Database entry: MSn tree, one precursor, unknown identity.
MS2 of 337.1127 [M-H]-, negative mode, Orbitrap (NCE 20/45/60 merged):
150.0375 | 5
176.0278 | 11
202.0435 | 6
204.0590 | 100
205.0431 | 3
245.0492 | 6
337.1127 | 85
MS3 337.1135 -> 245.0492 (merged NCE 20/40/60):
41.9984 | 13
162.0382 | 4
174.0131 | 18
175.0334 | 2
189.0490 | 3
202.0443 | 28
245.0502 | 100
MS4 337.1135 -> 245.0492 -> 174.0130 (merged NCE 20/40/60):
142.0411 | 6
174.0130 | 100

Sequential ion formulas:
C18H17N4OS- -(C7H8)-> C11H9N4OS- -(C3H5NO)-> C8H4N3S-
- Candidate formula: C18H18N4OS
- What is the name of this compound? 2-methyl-N'-(5,6,7,8-tetrahydro[1]benzothieno[2,3-d]pyrimidin-4-yl)benzohydrazide
- Inferred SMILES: C(=O)(NNc1ncnc2sc3c(c12)CCCC3)c1ccccc1C
